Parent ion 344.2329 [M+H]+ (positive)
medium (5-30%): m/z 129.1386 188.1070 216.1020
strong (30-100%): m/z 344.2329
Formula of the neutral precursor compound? C20H29N3O2. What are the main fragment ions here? 216.1020 C13H14NO2+, 188.1070 C12H14NO+, 129.1386 C7H17N2+. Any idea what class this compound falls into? Amino acids, peptides, and analogues. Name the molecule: 3,3,5-TRIMETHYL-1-[2-OXO-2-(4-PROPYLPIPERAZIN-1-YL)ETHYL]-2,3-DIHYDRO-1H-INDOL-2-ONE. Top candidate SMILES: c1cc(C)cc2c1N(CC(=O)N1CCN(CCC)CC1)C(=O)C2(C)C. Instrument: Orbitrap ID-X. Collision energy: NCE 20.
